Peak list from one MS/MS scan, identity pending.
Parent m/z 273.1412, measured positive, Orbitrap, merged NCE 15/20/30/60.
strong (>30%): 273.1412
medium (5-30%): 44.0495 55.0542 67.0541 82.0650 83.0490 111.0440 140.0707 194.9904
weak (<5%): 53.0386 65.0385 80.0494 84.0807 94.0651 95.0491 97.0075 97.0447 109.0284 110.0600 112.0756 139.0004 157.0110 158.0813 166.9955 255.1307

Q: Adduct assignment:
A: [M+H]+
Q: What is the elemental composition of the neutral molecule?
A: C13H18F2N2O2
Q: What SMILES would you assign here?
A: C1C(NC(=O)C23CNCC2COC3)CC12CC2(F)F
